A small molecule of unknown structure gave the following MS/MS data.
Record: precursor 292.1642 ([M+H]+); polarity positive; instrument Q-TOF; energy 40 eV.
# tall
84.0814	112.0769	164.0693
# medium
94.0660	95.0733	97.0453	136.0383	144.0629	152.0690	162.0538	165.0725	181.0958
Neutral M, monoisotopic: 291.1558
Which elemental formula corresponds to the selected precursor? C13H21F3N3O+
What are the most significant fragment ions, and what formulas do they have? 181.0958 C7H12F3N2+; 164.0693 C7H9F3N+; 162.0538 C7H7F3N+; 112.0769 C6H10NO+; 84.0814 C5H10N+
Deduce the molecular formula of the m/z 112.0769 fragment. C6H10NO+
Q: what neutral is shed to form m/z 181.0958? C6H9NO
Which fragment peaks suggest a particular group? 84.0814 = tetrahydropyridinium (piperidine type)
What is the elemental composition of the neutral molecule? C13H20F3N3O
Index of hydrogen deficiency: 4
Annotated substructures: amide; secondary amine; piperidine; pyrrolidine; trifluoromethyl
Candidate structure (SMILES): CNC1CC(C(=O)NCC23CNCC2(C(F)(F)F)C3)C1
